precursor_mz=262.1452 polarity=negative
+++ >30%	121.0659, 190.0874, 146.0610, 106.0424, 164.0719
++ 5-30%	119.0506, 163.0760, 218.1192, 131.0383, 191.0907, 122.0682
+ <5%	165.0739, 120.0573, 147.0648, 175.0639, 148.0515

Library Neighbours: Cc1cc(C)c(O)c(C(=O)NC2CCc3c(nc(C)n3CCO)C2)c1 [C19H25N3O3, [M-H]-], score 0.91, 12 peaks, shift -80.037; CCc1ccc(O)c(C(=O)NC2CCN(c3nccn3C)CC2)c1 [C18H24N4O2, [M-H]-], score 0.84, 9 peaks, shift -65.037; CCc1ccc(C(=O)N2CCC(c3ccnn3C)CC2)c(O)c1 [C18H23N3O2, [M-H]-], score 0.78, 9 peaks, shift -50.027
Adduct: [M-H]-
Neutral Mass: 263.1521
Formula: C15H21NO3
Rdbe: 6
Smiles: CCc1ccc(C(=O)NC2CC(O)C2(C)C)c(O)c1
Instrument: Bruker timsTOF Pro 2
Collision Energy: 40 eV
Ccs: 168.2
